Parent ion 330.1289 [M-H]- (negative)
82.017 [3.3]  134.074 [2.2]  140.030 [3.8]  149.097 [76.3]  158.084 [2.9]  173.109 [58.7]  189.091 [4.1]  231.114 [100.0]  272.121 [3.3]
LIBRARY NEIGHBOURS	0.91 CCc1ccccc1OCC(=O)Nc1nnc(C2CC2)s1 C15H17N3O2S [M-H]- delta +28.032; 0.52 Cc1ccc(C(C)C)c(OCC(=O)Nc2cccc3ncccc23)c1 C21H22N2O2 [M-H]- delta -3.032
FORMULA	C17H21N3O2S
PRECURSOR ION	C17H20N3O2S-
FRAGMENTS	189.091 C12H13O2-, 149.097 C10H13O-, 140.030 C5H6N3S-
GROUPS	amide, benzene ring
SMILES	Cc1ccc(C(C)C)c(OCC(=O)Nc2nnc(C3CC3)s2)c1
INSTRUMENT	Bruker timsTOF Pro 2
COLLISION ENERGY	40 eV
CCS	190.9
